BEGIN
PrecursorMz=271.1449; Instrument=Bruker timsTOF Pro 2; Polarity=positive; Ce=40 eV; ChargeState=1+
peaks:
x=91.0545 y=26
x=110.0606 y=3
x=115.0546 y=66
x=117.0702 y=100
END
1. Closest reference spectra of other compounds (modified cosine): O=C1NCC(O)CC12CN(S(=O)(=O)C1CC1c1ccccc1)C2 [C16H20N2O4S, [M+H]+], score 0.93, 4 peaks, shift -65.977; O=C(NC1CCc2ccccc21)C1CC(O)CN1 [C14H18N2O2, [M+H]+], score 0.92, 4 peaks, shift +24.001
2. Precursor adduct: [M+H]+
3. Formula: C16H18N2O2
4. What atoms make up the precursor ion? C16H19N2O2+
5. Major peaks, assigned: 117.0702 C9H9+; 115.0546 C9H7+; 91.0545 C7H7+
6. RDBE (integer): 9
7. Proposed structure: c1ccc(C2(c3nc(CC4CCCO4)no3)CC2)cc1
